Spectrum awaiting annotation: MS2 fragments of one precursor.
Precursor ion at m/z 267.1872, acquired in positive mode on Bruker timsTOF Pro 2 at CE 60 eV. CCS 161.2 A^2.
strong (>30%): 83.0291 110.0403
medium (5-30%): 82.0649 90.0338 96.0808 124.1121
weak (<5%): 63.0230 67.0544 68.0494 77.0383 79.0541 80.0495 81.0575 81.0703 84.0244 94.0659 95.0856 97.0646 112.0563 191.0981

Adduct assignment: [M+H]+. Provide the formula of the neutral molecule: C15H23FN2O. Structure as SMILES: CC(C)C1(CO)CCCN(Cc2cncc(F)c2)C1.
